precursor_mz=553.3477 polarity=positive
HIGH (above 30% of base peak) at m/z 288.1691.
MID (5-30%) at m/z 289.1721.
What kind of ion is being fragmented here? [2M+Na]+. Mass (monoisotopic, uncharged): 265.1790. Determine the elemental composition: C14H23N3O2. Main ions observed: 288.1691 C14H23N3NaO2+. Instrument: Bruker timsTOF Pro 2. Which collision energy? 20 eV. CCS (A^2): 227.8.
